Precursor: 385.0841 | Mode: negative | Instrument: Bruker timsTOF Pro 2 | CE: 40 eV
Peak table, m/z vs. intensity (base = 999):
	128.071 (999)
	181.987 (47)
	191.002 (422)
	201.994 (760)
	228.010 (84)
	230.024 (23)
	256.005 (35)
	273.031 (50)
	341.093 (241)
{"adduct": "[M-H]-", "formula": "C17H17F3N2O3S", "smiles": "C(F)(F)(F)c1ccc2sc(CCC(=O)N3CCCC(C(=O)O)C3)nc2c1"}
